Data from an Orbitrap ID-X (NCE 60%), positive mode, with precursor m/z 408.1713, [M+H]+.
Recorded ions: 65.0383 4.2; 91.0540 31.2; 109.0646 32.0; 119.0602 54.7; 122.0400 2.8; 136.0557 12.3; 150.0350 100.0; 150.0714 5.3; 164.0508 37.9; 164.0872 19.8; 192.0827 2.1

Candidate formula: C23H22FN3O3. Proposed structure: COc1cc(=O)n(-c2ccccc2C)nc1C(=O)N1c2ccc(F)cc2CCC1C.
